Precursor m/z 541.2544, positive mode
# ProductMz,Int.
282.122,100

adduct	[2M+Na]+
formula	C14H17N3O2
fragments	282.122 C14H17N3NaO2+
instrument	Bruker timsTOF Pro 2
collision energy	stepped 20/40/60 eV
ccs	236.4
